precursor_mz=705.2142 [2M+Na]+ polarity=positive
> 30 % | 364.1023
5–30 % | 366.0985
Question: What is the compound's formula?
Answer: C16H23NO3S2
Question: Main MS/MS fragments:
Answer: 364.1023 C16H23NNaO3S2+
Question: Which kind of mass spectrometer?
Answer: Bruker timsTOF Pro 2
Question: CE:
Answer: 60 eV
Question: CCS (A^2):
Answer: 256.4
